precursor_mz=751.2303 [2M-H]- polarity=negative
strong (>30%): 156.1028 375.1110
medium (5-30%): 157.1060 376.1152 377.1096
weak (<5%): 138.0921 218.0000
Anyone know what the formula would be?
C19H21ClN2O4
Top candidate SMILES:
O=C(O)CCC1CCCCN1C(=O)Cc1coc(-c2ccc(Cl)cc2)n1
Instrument:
Bruker timsTOF Pro 2
Which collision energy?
stepped 20/40/60 eV
CCS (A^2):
268.1
